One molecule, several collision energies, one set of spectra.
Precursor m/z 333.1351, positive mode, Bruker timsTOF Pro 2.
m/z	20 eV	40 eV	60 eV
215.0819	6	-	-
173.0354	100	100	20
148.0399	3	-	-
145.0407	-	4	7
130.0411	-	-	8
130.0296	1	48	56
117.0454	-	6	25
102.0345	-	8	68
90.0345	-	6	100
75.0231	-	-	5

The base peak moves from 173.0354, C9H5N2O2+, at the lowest energy to 90.0345, C6H4N+, at the highest.
{"adduct": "[M+H]+", "fragments": "173.0354 C9H5N2O2+; 130.0296 C8H4NO+; 117.0454 C7H5N2+; 102.0345 C7H4N+; 90.0345 C6H4N+", "formula": "C19H16N4O2", "smiles": "CC(C)c1noc(-c2ccccc2C(=O)Nc2cccc(C#N)c2)n1"}
